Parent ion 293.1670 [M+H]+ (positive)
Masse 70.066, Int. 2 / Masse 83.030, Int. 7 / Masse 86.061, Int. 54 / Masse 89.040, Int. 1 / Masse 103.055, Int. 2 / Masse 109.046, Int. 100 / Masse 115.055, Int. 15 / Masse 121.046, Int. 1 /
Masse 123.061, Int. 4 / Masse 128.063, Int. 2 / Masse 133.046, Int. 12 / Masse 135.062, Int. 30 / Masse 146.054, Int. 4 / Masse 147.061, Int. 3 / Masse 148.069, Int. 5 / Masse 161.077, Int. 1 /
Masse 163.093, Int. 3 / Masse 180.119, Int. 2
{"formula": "C16H21FN2O2", "precursor_ion": "C16H22FN2O2+", "smiles": "c1(F)cccc(CC2CCCN2C(=O)C2CNCCO2)c1", "name": "2-{2-[(3-fluorophenyl)methyl]pyrrolidine-1-carbonyl}morpholine", "instrument": "Bruker timsTOF Pro 2", "collision_energy": "60 eV", "ccs": "165.2"}
